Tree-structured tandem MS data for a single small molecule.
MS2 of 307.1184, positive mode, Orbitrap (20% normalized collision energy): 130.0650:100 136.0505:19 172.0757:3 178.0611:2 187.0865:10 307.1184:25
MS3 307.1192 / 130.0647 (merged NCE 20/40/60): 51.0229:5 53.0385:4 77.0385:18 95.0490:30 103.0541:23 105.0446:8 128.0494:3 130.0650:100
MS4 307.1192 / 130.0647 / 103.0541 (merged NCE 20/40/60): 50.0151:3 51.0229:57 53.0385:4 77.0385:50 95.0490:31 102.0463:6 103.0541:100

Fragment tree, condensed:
C17H15N4O2+, minus C8H7N3O2 gives C9H8N+, minus CHN gives C8H7+
Determine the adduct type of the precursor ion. [M+H]+
Which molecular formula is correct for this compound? C17H14N4O2
Assigned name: 5-{5-[2-(1H-INDOL-3-YL)ETHYL]-1,2,4-OXADIAZOL-3-YL}-1,2-DIHYDROPYRIDIN-2-ONE
2D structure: O=c1ccc(-c2noc(CCc3c[nH]c4ccccc34)n2)c[nH]1
